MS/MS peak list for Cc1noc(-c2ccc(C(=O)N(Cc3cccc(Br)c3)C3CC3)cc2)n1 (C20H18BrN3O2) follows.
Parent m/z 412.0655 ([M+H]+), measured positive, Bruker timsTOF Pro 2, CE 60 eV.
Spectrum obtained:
-----
74.0152 | 4% = C6H2+,
75.0228 | 20% = C6H3+,
76.0307 | 3% = C6H4+,
89.0388 | 10% = C7H5+,
90.0340 | 22%,
90.0468 | 21% = C7H6+,
103.0181 | 100% = C7H3O+,
104.0256 | 35%,
118.0290 | 7%,
130.0297 | 2% = C8H4NO+,
131.0615 | 4% = C8H7N2+,
132.0208 | 5%,
159.0561 | 32% = C9H7N2O+,
168.9654 | 35% = C7H6Br+,
187.0506 | 15% = C10H7N2O2+
-----
CCS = 195.9
